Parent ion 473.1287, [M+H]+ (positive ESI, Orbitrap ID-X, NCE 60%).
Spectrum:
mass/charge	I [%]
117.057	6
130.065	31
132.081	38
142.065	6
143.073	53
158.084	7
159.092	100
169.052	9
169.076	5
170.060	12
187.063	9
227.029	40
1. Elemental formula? C22H18F6N2O3
2. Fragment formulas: 227.029 C9H5F6+; 159.092 C10H11N2+; 143.073 C10H9N+; 132.081 C9H10N+; 130.065 C9H8N+
3. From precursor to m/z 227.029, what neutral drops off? C13H14N2O3
4. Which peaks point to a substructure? 159.092 = tryptophan immonium; 130.065 = indolylmethyl (quinolinium)
5. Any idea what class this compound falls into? Amino acids, peptides, and analogues
6. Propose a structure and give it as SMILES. CC(=O)NC(Cc1c[nH]c2ccccc12)C(=O)OCc1cc(C(F)(F)F)cc(C(F)(F)F)c1
